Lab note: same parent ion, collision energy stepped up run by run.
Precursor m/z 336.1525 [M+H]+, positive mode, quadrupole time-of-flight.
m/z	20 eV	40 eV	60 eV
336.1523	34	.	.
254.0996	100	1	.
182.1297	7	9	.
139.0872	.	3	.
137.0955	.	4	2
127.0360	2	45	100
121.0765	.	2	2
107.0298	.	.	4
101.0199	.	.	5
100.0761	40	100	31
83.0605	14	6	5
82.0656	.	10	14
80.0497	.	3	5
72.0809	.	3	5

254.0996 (C13H14F2NO2+) is most intense at low collision energy but is overtaken by 127.0360 (C7H5F2+) at high collision energy.
1. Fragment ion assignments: 254.0996 C13H14F2NO2+, 127.0360 C7H5F2+, 100.0761 C5H10NO+, 83.0605 C4H7N2+, 82.0656 C5H8N+
2. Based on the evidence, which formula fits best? C17H19F2N3O2
3. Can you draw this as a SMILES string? C1(C)(c2cnn(C)c2)CN(C(=O)Cc2cc(F)ccc2F)CCO1
4. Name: 2-(2,5-difluorophenyl)-1-[2-methyl-2-(1-methyl-1H-pyrazol-4-yl)morpholin-4-yl]ethan-1-one
